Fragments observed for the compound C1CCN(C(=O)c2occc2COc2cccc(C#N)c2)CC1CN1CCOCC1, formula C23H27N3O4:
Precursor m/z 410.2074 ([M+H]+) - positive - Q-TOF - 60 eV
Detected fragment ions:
intense: 100.0762; 109.0287 | moderate: 70.0656; 98.0605; 115.0547; 127.0548; 170.0605; 198.0552
